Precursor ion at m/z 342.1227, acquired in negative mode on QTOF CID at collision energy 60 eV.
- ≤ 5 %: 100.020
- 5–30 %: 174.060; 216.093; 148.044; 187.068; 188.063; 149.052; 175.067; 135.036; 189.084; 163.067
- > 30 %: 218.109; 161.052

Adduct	[M-H]-
Formula	C16H17F4N3O
Name	4,4,4-trifluoro-1-[4-(4-fluoro-1H-1,3-benzodiazol-2-yl)piperidin-1-yl]butan-1-one
Smiles	O=C(CCC(F)(F)F)N1CCC(c2nc3c(F)cccc3[nH]2)CC1
